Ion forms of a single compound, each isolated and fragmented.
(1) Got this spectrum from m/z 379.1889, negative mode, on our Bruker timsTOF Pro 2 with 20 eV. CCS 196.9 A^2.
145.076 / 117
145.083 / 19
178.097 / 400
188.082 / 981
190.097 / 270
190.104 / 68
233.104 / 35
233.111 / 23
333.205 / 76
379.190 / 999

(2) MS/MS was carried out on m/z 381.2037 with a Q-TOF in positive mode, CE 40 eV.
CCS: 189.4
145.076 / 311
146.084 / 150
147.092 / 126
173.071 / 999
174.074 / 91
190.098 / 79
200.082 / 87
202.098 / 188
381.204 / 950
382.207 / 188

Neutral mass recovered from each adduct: 380.1962 from 379.1889 as [M-H]-, 380.1964 from 381.2037 as [M+H]+.
{"formula": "C20H24N6O2", "fragments": "from the [M+H]+ precursor, 202.098 C11H12N3O+, 173.071 C10H9N2O+, 147.092 C9H11N2+, 146.084 C9H10N2+, 145.076 C9H9N2+", "smiles": "CCc1cn2c(C(=O)N3CCC(C4CC4)C3c3n[nH]c(=O)n3C)cccc2n1"}
